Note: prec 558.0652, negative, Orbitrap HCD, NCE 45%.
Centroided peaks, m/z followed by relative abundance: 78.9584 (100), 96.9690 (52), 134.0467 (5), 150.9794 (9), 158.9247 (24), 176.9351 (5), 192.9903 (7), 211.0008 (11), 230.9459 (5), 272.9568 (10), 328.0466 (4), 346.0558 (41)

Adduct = [M-H]-
Formula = C15H23N5O14P2
Smiles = Nc1ncnc2c1ncn2C1OC(COP(=O)(O)OP(=O)(O)OCC(O)C(O)C(O)C=O)C(O)C1O
Name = Adenosine 5'-diphosphoribose
